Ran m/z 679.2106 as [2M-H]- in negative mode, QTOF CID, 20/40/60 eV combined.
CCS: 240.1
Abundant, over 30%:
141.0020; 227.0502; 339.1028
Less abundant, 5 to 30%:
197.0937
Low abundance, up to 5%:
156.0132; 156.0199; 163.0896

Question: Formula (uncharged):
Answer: C15H20N2O5S
Question: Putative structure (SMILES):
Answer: CC(NS(=O)(=O)c1ccccc1)C(=O)NC(CC(=O)O)C1CC1
